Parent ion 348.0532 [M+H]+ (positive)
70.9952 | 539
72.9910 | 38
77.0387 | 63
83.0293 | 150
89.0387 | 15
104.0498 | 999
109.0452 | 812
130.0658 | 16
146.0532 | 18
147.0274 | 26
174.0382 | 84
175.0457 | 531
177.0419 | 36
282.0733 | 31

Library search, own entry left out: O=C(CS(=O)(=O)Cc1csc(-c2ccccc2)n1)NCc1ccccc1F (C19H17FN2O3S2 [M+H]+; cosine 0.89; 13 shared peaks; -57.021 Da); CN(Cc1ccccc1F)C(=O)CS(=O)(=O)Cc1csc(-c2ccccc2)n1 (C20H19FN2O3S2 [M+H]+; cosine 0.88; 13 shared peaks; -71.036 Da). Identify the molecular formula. C17H14FNO2S2. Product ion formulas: 109.0452 C7H6F+; 77.0387 C6H5+. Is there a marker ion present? 109.0452 = fluorobenzyl, 77.0387 = phenyl. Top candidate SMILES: O=S(=O)(Cc1csc(-c2ccccc2)n1)Cc1ccccc1F. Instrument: Bruker timsTOF Pro 2. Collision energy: 60 eV. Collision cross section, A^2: 172.8.
